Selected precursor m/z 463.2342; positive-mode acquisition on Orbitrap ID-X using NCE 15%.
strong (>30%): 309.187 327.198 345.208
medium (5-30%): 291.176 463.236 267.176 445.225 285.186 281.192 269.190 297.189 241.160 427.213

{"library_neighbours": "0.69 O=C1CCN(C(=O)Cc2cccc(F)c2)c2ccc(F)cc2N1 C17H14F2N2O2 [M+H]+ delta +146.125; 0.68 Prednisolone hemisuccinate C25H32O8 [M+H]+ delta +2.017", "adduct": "[M+H]+", "neutral_mass": "462.2254", "formula": "C25H34O8", "rdbe": "9", "class": "Steroids and steroid derivatives / Pregnane steroids", "groups": "carboxylic acid; ester; ketone; alcohol; steroid-type tetracycle", "smiles": "C(=O)(CCC(=O)O)OCC(=O)C1(O)CCC2C3CCC4=CC(=O)CCC4(C)C3C(O)CC21C", "name": "hydrocortisone hemisuccinate"}
